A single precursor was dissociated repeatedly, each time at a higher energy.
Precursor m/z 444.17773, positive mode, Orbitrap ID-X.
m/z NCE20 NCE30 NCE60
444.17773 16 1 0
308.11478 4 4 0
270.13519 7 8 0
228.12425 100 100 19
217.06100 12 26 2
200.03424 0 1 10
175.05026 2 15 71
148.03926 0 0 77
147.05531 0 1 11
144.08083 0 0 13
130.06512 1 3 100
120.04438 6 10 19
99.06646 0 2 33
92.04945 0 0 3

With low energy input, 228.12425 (C12H14N5+) is the prominent product ion; with high energy input, 130.06512 (C9H8N+) is.
adduct: [M+H]+
fragments: 228.12425 C12H14N5+; 217.06100 C11H9N2O3+; 200.03424 C11H6NO3+; 175.05026 C9H7N2O2+; 148.03926 C8H6NO2+; 147.05531 C8H7N2O+; 144.08083 C10H10N+; 130.06512 C9H8N+
formula: C23H21N7O3
class: Organoheterocyclic compounds > Benzodiazepines
smiles: O=C(CC1NC(=O)c2ccccc2NC1=O)Nc1n[nH]c(CCc2c[nH]c3ccccc23)n1
